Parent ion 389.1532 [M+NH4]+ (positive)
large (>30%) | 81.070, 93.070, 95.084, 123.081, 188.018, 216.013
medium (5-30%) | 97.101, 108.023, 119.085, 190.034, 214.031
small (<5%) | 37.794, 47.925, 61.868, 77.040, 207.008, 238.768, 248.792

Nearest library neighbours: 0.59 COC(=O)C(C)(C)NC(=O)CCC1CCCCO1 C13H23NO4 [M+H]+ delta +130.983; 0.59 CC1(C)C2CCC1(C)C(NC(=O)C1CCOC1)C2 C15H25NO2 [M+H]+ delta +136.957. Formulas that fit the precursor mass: C11H23FN5O4PS (+0.4 ppm), C17H22FNO5S (-2.4 ppm), C22H23Cl2N (-3.7 ppm), C15H19ClFN5O3 (+9.0 ppm); 100 CHNOPSFCl formulas within 10 ppm. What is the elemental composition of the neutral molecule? C17H22FNO5S. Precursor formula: C17H26FN2O5S+. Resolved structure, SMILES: C1CCCCC1(CC(=O)O)CC(=O)Nc1cc(S(C)(=O)=O)ccc1F. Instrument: Bruker timsTOF Pro 2. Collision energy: 60 eV. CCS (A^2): 190.9.
